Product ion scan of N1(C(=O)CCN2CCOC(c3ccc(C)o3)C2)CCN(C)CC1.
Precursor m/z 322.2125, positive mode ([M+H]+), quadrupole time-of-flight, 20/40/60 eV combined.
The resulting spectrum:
mass=322.2129;height=1000 (C17H28N3O3+)
mass=180.1021;height=649 (C10H14NO2+)
mass=95.0496;height=629 (C6H7O+)
mass=182.1180;height=271 (C10H16NO2+)
mass=109.0653;height=223 (C7H9O+)
mass=155.1184;height=221 (C8H15N2O+)
mass=226.1552;height=157 (C11H20N3O2+)
mass=138.0915;height=77 (C8H12NO+)
mass=198.1604;height=71 (C10H20N3O+)
mass=162.0919;height=57 (C10H12NO+)
mass=127.0871;height=55 (C6H11N2O+)
mass=98.0603;height=50 (C5H8NO+)
Collision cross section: 185.4
